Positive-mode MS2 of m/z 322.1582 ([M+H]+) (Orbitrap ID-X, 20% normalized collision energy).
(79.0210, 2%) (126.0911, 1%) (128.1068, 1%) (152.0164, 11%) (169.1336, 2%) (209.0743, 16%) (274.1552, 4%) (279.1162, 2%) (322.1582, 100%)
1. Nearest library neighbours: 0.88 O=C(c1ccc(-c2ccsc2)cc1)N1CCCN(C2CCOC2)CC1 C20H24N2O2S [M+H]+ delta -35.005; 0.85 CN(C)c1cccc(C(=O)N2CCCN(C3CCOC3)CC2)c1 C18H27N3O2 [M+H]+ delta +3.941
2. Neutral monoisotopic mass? 321.1511
3. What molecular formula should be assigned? C16H23N3O2S
4. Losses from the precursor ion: CH4S (methanethiol) to 274.1552
5. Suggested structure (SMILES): CSc1ncccc1C(=O)N1CCCN(C2CCOC2)CC1
